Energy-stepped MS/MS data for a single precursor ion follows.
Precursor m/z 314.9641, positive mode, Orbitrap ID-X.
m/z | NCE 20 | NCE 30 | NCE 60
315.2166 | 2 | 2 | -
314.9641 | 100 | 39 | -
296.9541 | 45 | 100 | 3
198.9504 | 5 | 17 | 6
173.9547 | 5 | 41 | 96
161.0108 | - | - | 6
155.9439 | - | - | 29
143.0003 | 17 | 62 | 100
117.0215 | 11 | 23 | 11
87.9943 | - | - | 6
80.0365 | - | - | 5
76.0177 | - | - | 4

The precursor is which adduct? [M+H]+
Peak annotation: 296.9541 C10H7BrClN4+; 198.9504 C6H4BrN2O+; 117.0215 C4H6ClN2+
Formula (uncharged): C10H8BrClN4O
Assigned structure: Cn1ncc(Cl)c1C(=O)Nc1ccc(Br)cn1
Identity: N-(5-bromo-2-pyridinyl)-4-chloro-1-methyl-1H-pyrazole-5-carboxamide
